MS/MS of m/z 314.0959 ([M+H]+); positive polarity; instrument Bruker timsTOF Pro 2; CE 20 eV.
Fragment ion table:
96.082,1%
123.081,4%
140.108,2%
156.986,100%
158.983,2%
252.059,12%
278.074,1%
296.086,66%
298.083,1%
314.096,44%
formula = C15H17ClFNO3
smiles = O=C(O)CC1CCCN(C(=O)c2cc(F)cc(Cl)c2)CC1
